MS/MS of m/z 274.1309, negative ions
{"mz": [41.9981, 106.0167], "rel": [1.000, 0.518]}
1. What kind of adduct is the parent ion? [M-H]-
2. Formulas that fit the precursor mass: C13H17N5O2 (-0.2 ppm), C13H25NOS2 (+1.5 ppm), C8H20F3N5S (-3.5 ppm); 8 CHNOPSFCl formulas within 5 ppm
3. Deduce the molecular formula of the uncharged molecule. C13H17N5O2
4. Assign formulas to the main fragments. 41.9981 CNO-
5. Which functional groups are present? pyrrolidine; pyrazole; pyrimidine
6. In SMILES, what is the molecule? O=c1[nH]c(N2CCC3(CCCOC3)C2)nc2[nH]ncc12
7. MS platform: Orbitrap ID-X
8. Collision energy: NCE 60%
